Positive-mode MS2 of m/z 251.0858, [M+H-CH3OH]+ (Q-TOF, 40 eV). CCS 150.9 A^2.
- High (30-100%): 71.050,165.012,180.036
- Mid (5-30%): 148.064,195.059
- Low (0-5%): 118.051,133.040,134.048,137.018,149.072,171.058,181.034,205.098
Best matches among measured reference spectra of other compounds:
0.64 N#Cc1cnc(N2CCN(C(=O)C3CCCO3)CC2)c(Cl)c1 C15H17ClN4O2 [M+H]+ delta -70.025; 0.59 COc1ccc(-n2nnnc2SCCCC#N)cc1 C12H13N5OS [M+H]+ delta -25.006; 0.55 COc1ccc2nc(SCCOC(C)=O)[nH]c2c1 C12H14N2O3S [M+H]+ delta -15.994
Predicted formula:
C13H18N2O3S
What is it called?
2-[(3,3-dimethoxypropyl)sulfanyl]-6-methoxy-1H-1,3-benzodiazole
Identify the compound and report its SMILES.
c12ccc(OC)cc1[nH]c(SCCC(OC)OC)n2
